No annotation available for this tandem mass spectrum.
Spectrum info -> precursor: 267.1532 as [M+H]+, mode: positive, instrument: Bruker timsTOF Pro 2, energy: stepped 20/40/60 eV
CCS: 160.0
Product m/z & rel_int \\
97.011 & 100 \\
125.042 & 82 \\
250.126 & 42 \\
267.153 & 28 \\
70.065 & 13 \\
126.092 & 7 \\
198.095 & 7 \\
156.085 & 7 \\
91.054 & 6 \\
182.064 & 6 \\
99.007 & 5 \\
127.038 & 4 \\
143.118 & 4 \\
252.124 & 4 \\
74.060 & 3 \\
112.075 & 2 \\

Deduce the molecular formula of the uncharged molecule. C14H22N2OS. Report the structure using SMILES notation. CC(Cc1cccs1)N(C)C(=O)CC1(N)CCC1.
